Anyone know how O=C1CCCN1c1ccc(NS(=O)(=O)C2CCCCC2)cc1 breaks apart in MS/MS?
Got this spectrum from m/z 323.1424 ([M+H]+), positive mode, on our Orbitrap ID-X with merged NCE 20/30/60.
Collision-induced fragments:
mz = 55.0539, RelativeIntensity = 16; mz = 69.0331, RelativeIntensity = 16; mz = 83.0852, RelativeIntensity = 4; mz = 92.0491, RelativeIntensity = 3; mz = 105.0696, RelativeIntensity = 2; mz = 107.0600, RelativeIntensity = 6; mz = 121.0757, RelativeIntensity = 8; mz = 132.0806, RelativeIntensity = 8; mz = 147.0915, RelativeIntensity = 3; mz = 148.0993, RelativeIntensity = 3; mz = 159.0915, RelativeIntensity = 6; mz = 175.0866, RelativeIntensity = 65; mz = 176.0941, RelativeIntensity = 4; mz = 177.1023, RelativeIntensity = 100; mz = 223.0537, RelativeIntensity = 3; mz = 323.1424, RelativeIntensity = 53
